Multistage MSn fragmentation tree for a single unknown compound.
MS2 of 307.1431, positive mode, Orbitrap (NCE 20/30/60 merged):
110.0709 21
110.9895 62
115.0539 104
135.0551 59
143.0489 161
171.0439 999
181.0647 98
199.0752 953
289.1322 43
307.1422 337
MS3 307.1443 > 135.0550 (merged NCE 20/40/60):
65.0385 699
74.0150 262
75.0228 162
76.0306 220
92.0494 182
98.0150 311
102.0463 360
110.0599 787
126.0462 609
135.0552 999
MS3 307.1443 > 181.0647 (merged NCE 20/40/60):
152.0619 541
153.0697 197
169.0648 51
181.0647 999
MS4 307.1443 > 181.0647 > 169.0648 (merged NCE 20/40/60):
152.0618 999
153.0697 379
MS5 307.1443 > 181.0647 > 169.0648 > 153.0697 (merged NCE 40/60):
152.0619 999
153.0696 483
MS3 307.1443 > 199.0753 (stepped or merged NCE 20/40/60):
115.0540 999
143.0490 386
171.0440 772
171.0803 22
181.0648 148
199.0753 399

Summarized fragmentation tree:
C19H19N2O2+ -(C12H12O)-> C7H7N2O+
C19H19N2O2+ -(C6H10N2O)-> C13H9O+ -(C)-> C12H9O+ -(O)-> C12H9+
C19H19N2O2+ -(C6H8N2)-> C13H11O2+
Adduct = [M+H]+
Formula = C19H18N2O2
Smiles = Cc1ccnc(NC(=O)c2c(OCC)ccc3ccccc23)c1
